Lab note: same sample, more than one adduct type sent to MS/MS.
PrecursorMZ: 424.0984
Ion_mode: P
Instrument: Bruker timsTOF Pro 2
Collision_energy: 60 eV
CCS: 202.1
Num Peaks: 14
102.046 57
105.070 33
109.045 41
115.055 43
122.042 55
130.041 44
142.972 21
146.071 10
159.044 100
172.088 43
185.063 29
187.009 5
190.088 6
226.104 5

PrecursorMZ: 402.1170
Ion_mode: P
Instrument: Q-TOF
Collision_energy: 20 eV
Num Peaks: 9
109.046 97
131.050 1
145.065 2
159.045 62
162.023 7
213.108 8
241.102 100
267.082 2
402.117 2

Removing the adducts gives 401.1092 from 424.0984 as [M+Na]+, 401.1097 from 402.1170 as [M+H]+.
- Anyone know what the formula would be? C21H20FNO4S
- Top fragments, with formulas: from the [M+Na]+ precursor, 159.044 C10H7O2+; 109.045 C7H6F+; 105.070 C8H9+; 102.046 C8H6+
- Structure, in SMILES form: Cc1c(C(=O)N(Cc2ccccc2F)C2CCS(=O)(=O)C2)oc2ccccc12
